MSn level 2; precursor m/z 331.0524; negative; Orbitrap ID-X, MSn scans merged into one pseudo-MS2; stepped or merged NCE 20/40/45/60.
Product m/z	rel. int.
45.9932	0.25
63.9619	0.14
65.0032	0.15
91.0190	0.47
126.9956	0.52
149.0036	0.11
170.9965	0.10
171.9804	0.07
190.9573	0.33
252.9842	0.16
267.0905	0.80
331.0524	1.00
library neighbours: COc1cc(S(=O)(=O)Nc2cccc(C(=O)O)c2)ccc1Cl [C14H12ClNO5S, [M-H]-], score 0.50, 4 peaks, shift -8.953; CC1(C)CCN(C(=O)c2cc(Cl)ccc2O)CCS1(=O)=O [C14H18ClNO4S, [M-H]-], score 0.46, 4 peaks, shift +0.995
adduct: [M-H]-
neutral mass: 332.0598
candidate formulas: C13H17ClN2O4S (-0.2 ppm), C20H13O3P (-1.7 ppm), C16H10F2N2O4 (-3.6 ppm), C14H9F5N2O2 (+3.8 ppm), C12H6F2N8O2 (+4.5 ppm); 50 CHNOPSFCl formulas within 5 ppm
formula: C13H17ClN2O4S
fragments: 252.9842 C10H6ClN2O2S-, 63.9619 O2S-, 45.9932 NO2-
groups: nitro, sulfonamide, benzene ring, aryl chloride
name: 4-chloro-N-(4-methylcyclohexyl)-3-nitrobenzenesulfonamide
smiles: CC1CCC(NS(=O)(=O)c2ccc(Cl)c([N+](=O)[O-])c2)CC1
